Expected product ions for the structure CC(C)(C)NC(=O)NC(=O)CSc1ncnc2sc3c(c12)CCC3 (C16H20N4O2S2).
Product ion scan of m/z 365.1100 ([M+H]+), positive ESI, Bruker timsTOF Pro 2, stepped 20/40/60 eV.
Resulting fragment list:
249.0161 100 C11H9N2OS2+
221.0206 73 C10H9N2S2+
292.0217 46 C12H10N3O2S2+
205.9970 23 C9H6N2S2+
173.0173 20 C9H5N2S+
146.0063 9 C8H4NS+
266.0430 9 C11H12N3OS2+
148.0220 5
187.0333 4
188.0400 3
175.0329 3 C9H7N2S+
